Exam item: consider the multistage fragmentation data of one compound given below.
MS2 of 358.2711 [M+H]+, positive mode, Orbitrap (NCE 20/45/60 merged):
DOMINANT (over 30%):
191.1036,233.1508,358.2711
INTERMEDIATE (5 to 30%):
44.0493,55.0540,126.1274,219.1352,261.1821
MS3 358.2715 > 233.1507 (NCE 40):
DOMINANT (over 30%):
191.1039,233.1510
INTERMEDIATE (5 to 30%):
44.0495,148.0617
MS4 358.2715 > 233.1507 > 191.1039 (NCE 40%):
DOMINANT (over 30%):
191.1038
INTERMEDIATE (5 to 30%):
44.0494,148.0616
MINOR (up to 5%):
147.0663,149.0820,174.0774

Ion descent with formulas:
C19H32N7+ -(C8H15N)-> C11H17N6+ -(C3H6)-> C8H11N6+
Formula: C19H31N7
Smiles: CC(C)Nc1nc(N2CCN(C3CCCCC3)CC2)nc2c1cnn2C
Name: 6-(4-CYCLOHEXYLPIPERAZIN-1-YL)-1-METHYL-N-(PROPAN-2-YL)-1H-PYRAZOLO[3,4-D]PYRIMIDIN-4-AMINE
